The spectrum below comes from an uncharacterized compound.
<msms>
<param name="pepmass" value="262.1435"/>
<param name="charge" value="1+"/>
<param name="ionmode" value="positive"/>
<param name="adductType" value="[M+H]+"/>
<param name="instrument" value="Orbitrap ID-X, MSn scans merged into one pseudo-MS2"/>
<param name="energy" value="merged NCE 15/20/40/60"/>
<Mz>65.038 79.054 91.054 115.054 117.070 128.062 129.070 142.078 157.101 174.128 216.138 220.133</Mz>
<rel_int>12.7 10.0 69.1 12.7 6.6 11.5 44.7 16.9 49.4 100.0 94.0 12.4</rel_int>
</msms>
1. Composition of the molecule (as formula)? C15H19NO3
2. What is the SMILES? c1ccc(C2CCC(NC(C)=O)(C(=O)O)CC2)cc1
